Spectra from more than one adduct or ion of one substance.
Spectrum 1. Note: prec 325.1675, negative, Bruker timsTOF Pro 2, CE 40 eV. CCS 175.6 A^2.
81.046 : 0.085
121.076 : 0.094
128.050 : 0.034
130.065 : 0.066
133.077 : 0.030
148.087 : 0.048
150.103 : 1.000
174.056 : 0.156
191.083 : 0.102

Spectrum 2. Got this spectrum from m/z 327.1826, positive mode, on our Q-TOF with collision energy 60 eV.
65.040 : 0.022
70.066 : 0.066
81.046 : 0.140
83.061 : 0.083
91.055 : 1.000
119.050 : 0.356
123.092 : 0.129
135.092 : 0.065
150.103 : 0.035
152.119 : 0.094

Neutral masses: 326.1748 from 325.1675 as [M-H]-, 326.1753 from 327.1826 as [M+H]+.
Q: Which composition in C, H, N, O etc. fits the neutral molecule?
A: C18H22N4O2
Q: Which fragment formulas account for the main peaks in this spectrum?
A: from the [M-H]- precursor, 191.083 C10H11N2O2-, 174.056 C10H8NO2-, 150.103 C8H12N3-, 121.076 C7H9N2-, 81.046 C4H5N2-
Q: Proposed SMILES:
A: C1C(c2ccn[nH]2)CCCN1C(=O)CNC(=O)c1ccccc1C
